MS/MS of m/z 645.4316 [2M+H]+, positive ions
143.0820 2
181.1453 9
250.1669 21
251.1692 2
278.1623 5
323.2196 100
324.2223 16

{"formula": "C15H26N6O2", "fragments": "323.2196 C15H27N6O2+, 278.1623 C13H20N5O2+, 250.1669 C12H20N5O+, 181.1453 C9H17N4+", "smiles": "CC(NC(=O)N1CCn2c(C(C)C)nnc2C1C)C(=O)N(C)C", "instrument": "Bruker timsTOF Pro 2", "collision_energy": "40 eV", "ccs": "237.9"}
